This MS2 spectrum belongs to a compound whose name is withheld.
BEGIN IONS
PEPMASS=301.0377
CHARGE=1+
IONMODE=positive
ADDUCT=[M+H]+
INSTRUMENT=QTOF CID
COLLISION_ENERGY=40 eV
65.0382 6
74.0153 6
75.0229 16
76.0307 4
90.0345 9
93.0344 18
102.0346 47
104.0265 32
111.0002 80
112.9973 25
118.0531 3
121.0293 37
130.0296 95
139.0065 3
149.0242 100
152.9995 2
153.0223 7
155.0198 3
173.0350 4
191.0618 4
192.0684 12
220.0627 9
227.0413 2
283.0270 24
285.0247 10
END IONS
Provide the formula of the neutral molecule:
C15H9ClN2O3
What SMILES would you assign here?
c1(-c2ccccc2C(=O)O)nc(-c2cccc(Cl)c2)no1
